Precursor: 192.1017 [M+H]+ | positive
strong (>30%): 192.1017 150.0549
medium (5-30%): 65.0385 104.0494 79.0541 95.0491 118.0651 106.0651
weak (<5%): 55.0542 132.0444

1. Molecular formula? C11H13NO2
2. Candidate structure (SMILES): O=C(O)c1cccc(N2CCCC2)c1
3. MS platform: Orbitrap ID-X, MSn scans merged into one pseudo-MS2
4. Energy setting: NCE 20/40/45/60 merged
